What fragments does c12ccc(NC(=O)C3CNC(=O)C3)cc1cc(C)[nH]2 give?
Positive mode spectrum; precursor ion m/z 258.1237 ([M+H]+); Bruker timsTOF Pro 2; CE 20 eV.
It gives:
high [>30%]:
229.0981 [C13H13N2O2+]	147.0920 [C9H11N2+]
mid [5-30%]:
258.1243 [C14H16N3O2+]	211.0872 [C13H11N2O+]	201.1031 [C12H13N2O+]	241.0962 [C14H13N2O2+]	84.0445 [C4H6NO+]
low [<5%]:
146.0853 [C9H10N2+]	183.0899	240.1162 [C14H14N3O+]
Ion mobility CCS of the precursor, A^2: 164.9
